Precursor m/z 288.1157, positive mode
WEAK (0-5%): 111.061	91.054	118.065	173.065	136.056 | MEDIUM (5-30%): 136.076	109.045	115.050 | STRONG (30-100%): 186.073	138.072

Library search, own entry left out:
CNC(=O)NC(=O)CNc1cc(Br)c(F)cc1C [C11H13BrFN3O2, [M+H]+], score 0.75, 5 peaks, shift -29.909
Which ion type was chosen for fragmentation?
[M+H]+
Formula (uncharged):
C12H15F2N3O3
Main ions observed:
186.073 C9H10F2NO+, 136.076 C8H10NO+, 118.065 C8H8N+, 115.050 C4H7N2O2+, 109.045 C7H6F+, 91.054 C7H7+
Elucidated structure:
CNC(=O)NC(=O)CNc1cccc(OC(F)F)c1C
What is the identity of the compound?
1-(2-{[3-(difluoromethoxy)-2-methylphenyl]amino}acetyl)-3-methylurea
MS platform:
Bruker timsTOF Pro 2
Energy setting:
40 eV
CCS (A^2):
165.1
